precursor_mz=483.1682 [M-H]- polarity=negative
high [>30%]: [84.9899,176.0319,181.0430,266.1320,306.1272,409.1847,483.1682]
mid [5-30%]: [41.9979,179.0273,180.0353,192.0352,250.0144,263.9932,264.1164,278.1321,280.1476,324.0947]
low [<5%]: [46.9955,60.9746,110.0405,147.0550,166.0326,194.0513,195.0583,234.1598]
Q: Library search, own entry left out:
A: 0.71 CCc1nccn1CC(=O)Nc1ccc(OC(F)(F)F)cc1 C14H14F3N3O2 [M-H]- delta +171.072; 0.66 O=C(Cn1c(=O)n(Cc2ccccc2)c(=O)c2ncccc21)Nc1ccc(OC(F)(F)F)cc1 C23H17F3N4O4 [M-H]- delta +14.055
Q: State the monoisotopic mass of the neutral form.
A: 484.1756
Q: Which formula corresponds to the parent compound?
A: C22H27F3N4O3S
Q: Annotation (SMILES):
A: CN(C)CCCn1c2c(c(SCC(=O)Nc3ccc(OC(F)(F)F)cc3)nc1=O)CCCC2
Q: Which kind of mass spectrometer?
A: Orbitrap ID-X
Q: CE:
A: merged NCE 20/30/60
